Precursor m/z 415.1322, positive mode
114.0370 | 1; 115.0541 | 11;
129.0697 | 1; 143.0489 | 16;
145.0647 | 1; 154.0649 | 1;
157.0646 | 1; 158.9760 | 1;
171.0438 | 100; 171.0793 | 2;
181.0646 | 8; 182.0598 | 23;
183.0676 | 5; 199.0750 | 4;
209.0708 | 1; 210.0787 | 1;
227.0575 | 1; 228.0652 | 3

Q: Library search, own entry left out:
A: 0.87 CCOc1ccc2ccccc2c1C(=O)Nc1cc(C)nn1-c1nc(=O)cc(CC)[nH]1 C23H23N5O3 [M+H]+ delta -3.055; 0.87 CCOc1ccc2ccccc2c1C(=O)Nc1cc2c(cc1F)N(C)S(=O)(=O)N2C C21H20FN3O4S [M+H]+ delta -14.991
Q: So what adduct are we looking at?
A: [M+H]+
Q: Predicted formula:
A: C21H22N2O5S
Q: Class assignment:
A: Organic acids and derivatives > Carboxylic acids and derivatives > Amino acids, peptides, and analogues
Q: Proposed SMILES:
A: CCOc1ccc2ccccc2c1C(=O)NC1C(=O)N2C1SC(C)(C)C2C(=O)O
Q: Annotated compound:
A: nafcillin
Q: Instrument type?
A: Orbitrap ID-X
Q: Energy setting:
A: 60% (normalized)
